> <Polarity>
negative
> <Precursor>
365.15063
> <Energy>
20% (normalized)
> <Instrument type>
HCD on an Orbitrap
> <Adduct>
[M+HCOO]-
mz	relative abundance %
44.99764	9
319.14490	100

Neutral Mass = 320.1525
Formula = C20H20N2O2
Neutral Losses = CH2O2 (formic acid from the adduct) to 319.14490
Groups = lactone; aniline nitrogen; benzene ring
Smiles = C12=C(C(=O)OC(C)C1)C(c1ccc(C)cc1)Nc1ccccc1N2
